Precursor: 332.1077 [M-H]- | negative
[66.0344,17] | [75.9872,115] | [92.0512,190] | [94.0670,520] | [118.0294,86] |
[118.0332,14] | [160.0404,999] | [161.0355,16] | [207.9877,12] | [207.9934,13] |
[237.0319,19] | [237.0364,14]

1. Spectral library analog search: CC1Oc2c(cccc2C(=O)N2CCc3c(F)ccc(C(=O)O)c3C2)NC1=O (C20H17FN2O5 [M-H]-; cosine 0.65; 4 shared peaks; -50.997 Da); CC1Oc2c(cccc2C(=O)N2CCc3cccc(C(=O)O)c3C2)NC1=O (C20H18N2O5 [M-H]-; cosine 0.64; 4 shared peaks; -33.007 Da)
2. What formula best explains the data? C16H19N3O3S
3. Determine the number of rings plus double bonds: 9
4. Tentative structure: CS(C)(=O)=NC(=O)c1ccc(NC(=O)C2(C#N)CCCC2)cc1
5. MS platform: Bruker timsTOF Pro 2
6. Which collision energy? 40 eV
7. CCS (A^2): 190.7
